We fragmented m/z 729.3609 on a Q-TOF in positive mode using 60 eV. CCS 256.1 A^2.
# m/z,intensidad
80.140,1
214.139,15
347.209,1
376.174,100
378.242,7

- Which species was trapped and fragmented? [2M+Na]+
- Which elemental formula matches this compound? C19H23N5O2
- Key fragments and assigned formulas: 376.174 C19H23N5NaO2+
